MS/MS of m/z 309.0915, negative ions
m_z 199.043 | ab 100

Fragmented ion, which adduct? [M-H]-
What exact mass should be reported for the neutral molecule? 310.0987
Chemical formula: C14H18N2O4S
Canonical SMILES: COc1c(C)cc(C)cc1S(=O)(=O)Nc1c(C)noc1C
What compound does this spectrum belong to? N-(3,5-dimethyl-1,2-oxazol-4-yl)-2-methoxy-3,5-dimethylbenzene-1-sulfonamide
Instrument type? Orbitrap ID-X
CE: NCE 20%
